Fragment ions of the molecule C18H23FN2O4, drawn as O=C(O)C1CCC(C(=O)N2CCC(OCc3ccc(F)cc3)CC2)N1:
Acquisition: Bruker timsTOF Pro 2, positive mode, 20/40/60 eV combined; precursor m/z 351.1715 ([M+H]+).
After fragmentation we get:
68.050 [19] = C4H6N+
84.082 [9] = C5H10N+
109.045 [100] = C7H6F+
114.056 [69] = C5H8NO2+
210.130 [50] = C12H17FNO+
222.093 [12] = C12H13FNO2+
305.167 [63] = C17H22FN2O2+
351.172 [96] = C18H24FN2O4+
Collision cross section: 173.1
